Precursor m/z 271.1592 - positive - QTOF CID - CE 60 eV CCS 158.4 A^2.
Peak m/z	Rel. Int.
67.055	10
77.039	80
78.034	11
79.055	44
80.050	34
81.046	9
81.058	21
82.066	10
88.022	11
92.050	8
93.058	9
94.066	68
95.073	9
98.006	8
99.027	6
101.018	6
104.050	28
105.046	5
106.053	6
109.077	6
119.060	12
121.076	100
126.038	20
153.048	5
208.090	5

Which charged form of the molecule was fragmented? [M+H]+
Based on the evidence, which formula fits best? C12H22N4OS
Which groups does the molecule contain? alcohol, tertiary amine, piperidine
Give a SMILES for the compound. CCc1nsc(N2CCCC(O)(CN(C)C)C2)n1
